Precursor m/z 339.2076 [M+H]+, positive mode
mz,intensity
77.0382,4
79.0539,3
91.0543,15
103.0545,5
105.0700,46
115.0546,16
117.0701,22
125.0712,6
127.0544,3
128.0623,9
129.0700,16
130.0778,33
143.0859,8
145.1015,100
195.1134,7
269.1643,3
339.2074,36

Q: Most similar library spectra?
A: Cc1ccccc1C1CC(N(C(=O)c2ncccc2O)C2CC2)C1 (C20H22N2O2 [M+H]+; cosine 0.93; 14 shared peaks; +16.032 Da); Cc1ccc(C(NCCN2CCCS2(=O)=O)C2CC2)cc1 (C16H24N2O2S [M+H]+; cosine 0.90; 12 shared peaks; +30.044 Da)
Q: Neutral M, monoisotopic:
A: 338.1994
Q: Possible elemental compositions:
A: C21H26N2O2 (+2.6 ppm), C10H26N8O5 (-6.8 ppm), C18H30N2O2S (-7.3 ppm), C14H31FN4S2 (+8.6 ppm), C11H30N8S2 (-9.3 ppm); 30 CHNOPSFCl formulas within 10 ppm
Q: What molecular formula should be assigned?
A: C21H26N2O2
Q: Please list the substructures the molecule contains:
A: secondary amine, benzene ring, pyridine
Q: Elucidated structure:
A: Cc1ccccc1C1CC(NCc2ccnc(OC3CCOC3)c2)C1
Q: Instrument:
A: Bruker timsTOF Pro 2
Q: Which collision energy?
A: 20/40/60 eV combined
Q: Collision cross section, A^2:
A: 187.2
